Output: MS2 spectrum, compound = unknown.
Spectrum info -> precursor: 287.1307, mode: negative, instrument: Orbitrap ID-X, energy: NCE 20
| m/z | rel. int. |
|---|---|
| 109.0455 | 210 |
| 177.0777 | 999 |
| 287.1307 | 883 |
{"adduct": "[M-H]-", "formula": "C15H17FN4O", "smiles": "O=C(Cc1cccc(F)c1)Nc1cn[nH]c1C1CCNC1", "name": "2-(3-fluorophenyl)-N-[5-(pyrrolidin-3-yl)-1H-pyrazol-4-yl]acetamide"}
